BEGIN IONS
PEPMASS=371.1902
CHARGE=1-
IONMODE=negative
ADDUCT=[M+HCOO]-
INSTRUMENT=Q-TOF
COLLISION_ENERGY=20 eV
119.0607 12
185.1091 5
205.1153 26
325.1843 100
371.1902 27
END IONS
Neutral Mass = 326.1918
Candidate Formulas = C16H24F2N4O (+0.5 ppm), C11H22N10O2 (-2.2 ppm), C9H27N8O3P (-7.3 ppm), C16H29F3OS (+8.8 ppm); 28 CHNOPSFCl formulas within 10 ppm
Formula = C16H24F2N4O
Name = 1-[2-(4,4-difluorocyclohexyl)ethyl]-3-(4,5,6,7-tetrahydro-1H-indazol-6-yl)urea
Smiles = C1CC(CCNC(=O)NC2CCc3cn[nH]c3C2)CCC1(F)F
